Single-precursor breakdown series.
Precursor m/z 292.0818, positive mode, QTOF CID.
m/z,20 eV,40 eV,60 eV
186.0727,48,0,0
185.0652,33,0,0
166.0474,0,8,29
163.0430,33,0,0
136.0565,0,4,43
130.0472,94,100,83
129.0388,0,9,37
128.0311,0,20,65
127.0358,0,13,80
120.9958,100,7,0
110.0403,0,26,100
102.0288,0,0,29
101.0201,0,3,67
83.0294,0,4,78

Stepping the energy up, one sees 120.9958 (C3H5O3S+) lose its lead to 110.0403 (C6H5FN+).
1. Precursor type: [M+H]+
2. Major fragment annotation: 186.0727 C9H10F2NO+; 166.0474 C9H6F2N+; 163.0430 C6H11O3S+; 130.0472 C6H6F2N+; 128.0311 C6H4F2N+; 120.9958 C3H5O3S+; 110.0403 C6H5FN+
3. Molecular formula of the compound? C12H15F2NO3S
4. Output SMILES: c1cc(F)cc(NC(=O)C(C)S(=O)(=O)C(C)C)c1F
5. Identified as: N-(2,5-difluorophenyl)-2-(propane-2-sulfonyl)propanamide
